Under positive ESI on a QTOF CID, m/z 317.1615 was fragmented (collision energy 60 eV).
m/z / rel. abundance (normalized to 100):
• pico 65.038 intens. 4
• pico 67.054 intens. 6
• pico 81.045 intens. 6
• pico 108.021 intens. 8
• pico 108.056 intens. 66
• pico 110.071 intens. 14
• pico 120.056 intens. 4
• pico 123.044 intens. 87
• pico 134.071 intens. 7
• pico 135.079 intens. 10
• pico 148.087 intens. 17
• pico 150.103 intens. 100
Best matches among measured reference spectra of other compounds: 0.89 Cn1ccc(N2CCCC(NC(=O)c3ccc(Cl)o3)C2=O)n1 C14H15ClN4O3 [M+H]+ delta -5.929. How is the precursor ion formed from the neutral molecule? [M+H]+. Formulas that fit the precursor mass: C8H22ClFN8O2 (+1.3 ppm), C13H21FN4O4 (-1.5 ppm), C16H20N4O3 (+2.2 ppm), C15H25ClN2O3 (-3.6 ppm), C13H24N4O3S (-8.5 ppm); 36 CHNOPSFCl formulas within 10 ppm. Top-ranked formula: C16H20N4O3. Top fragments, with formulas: 150.103 C8H12N3+; 148.087 C8H10N3+; 134.071 C7H8N3+; 123.044 C7H7O2+; 110.071 C5H8N3+; 108.056 C5H6N3+; 108.021 C4H2N3O+; 81.045 C4H5N2+. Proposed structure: CCc1ccc(C(=O)NC2CCCN(c3ccn(C)n3)C2=O)o1. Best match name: 5-ethyl-N-[1-(1-methyl-1H-pyrazol-3-yl)-2-oxopiperidin-3-yl]furan-2-carboxamide.
